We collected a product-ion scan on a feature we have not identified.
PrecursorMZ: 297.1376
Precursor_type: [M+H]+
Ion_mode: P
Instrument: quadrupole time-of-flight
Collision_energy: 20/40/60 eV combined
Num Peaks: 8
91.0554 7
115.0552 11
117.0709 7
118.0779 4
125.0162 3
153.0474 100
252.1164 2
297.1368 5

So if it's [M+H]+, the molecule itself is 297.1376 - 1.0073 = 296.1303 Da.
Mass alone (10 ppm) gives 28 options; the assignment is C15H21ClN2O2, error +3.9 ppm, RDBE 6.
Main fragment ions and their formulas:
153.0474 C9H10Cl+, loss of C6H12N2O2
125.0162 C7H6Cl+, loss of C8H16N2O2; chlorobenzyl
118.0779 C9H10+, loss of C6H12ClN2O2
117.0709 C9H9+, loss of C6H13ClN2O2
115.0552 C9H7+, loss of C6H15ClN2O2
91.0554 C7H7+, loss of C8H15ClN2O2; benzyl/tropylium
Fragments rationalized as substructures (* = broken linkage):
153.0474 *Cc1c(C)cc(Cl)cc1C
118.0779 *Cc1c(C)cc(*)cc1C
117.0709 *Cc1c(C)cc(*)cc1C
115.0552 *Cc1c(C)cc(*)cc1C
The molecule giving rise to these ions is COC1CC(C(N)=O)N(Cc2c(C)cc(Cl)cc2C)C1 (C15H21ClN2O2).
